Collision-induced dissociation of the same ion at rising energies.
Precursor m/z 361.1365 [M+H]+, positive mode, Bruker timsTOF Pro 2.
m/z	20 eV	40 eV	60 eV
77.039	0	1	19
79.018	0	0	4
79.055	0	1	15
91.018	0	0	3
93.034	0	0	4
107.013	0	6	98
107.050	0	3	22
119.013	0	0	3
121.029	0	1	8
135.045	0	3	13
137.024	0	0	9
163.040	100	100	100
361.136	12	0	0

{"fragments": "163.040 C9H7O3+, 135.045 C8H7O2+, 107.050 C7H7O+, 107.013 C6H3O2+", "formula": "C19H18F2N2O3", "name": "1-(2,5-difluorophenyl)-4-(2,3-dihydro-1,4-benzodioxine-5-carbonyl)piperazine", "smiles": "O=C(c1cccc2c1OCCO2)N1CCN(c2cc(F)ccc2F)CC1"}
